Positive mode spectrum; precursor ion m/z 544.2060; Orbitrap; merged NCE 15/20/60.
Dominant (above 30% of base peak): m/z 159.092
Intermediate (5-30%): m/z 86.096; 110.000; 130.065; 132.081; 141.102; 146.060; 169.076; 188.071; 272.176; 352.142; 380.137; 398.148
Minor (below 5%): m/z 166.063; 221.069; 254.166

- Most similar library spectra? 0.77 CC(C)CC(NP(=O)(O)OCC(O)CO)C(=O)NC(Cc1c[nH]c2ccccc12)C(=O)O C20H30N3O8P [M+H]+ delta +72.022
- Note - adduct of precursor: [M+H]+
- Formulas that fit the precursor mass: C23H34N3O10P (+1.0 ppm), C17H36F2N3O12P (-3.2 ppm), C26H34ClN7S2 (-3.4 ppm), C23H29N9O5S (-4.6 ppm); 222 CHNOPSFCl formulas within 5 ppm
- Determine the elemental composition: C23H34N3O10P
- MS2 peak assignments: 398.148 C17H25N3O6P+; 352.142 C16H23N3O4P+; 188.071 C11H10NO2+; 159.092 C10H11N2+; 146.060 C9H8NO+; 132.081 C9H10N+; 110.000 CH5NO3P+; 86.096 C5H12N+
- List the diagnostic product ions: 159.092 = tryptophan immonium, 130.065 = indolylmethyl (quinolinium), 86.096 = leucine/isoleucine immonium
- Where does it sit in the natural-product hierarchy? Amino acids and Peptides; Small peptides; Dipeptides
- Write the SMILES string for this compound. CC(C)CC(NP(=O)(O)OC1OC(C)C(O)C(O)C1O)C(=O)NC(Cc1c[nH]c2ccccc12)C(=O)O
- Compound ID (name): phosphoramidon
- Name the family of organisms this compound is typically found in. Streptomycetaceae
